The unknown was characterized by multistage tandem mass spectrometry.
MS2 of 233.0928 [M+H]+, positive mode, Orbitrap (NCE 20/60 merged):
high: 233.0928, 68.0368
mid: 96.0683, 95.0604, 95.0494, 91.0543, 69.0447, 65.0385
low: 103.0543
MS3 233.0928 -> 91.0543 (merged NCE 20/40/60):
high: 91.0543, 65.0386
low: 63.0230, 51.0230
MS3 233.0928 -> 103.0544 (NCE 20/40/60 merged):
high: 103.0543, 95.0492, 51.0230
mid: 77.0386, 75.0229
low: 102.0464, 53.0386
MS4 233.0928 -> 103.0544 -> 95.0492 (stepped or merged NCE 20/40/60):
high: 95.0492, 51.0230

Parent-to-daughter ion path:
C12H13N2O3+ -(C5H6N2O3)-> C7H7+
C12H13N2O3+ -(C4H6N2O3)-> C8H7+
So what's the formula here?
C12H12N2O3
Connectivity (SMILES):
O=C(O)c1ccc(OCCn2ccnc2)cc1
So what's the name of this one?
Dazoxiben
